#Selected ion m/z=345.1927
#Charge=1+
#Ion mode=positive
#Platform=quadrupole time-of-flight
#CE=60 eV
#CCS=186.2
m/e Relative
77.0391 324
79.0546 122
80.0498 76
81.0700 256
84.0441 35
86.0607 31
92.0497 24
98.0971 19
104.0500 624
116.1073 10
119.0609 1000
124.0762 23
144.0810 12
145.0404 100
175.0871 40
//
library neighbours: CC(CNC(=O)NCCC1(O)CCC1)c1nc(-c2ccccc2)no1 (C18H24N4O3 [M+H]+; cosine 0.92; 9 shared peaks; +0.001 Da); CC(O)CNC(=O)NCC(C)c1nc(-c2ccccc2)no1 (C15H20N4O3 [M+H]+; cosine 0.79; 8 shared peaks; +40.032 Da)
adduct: [M+H]+
candidate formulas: C17H32Cl2F2 (+1.5 ppm), C18H24N4O3 (+1.7 ppm), C13H25ClN8O (+4.2 ppm), C16H21FN8 (-5.5 ppm); 43 CHNOPSFCl formulas within 10 ppm
formula: C18H24N4O3
fragments: 119.0609 C7H7N2+; 104.0500 C7H6N+; 77.0391 C6H5+
diagnostic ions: 77.0391 = phenyl
groups: alcohol; urea; benzene ring
smiles: CC(CNC(=O)NCC1CCC(O)C1)c1nc(-c2ccccc2)no1
name: 3-[(3-hydroxycyclopentyl)methyl]-1-[2-(3-phenyl-1,2,4-oxadiazol-5-yl)propyl]urea
